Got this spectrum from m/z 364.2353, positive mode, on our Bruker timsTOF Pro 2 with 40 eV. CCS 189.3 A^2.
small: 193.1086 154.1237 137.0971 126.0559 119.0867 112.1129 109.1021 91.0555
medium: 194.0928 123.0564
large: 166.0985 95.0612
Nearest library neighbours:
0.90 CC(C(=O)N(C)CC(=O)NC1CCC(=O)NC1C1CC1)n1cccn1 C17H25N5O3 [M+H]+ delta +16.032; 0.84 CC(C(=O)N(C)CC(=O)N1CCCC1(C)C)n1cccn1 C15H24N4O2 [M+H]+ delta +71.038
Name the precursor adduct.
[M+H]+
Possible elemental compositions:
C18H29N5O3 (+2.7 ppm), C13H30ClN9O (+5.1 ppm), C13H27F2N9O (-7.3 ppm), C15H31ClFN7 (-9.2 ppm), C16H28F3N5O (+9.4 ppm); 19 CHNOPSFCl formulas within 10 ppm
What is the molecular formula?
C18H29N5O3
In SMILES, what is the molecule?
CC(C(=O)N(C)CC(=O)NC(CC(N)=O)C1CCCCC1)n1cccn1
What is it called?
3-cyclohexyl-3-{2-[N-methyl-2-(1H-pyrazol-1-yl)propanamido]acetamido}propanamide
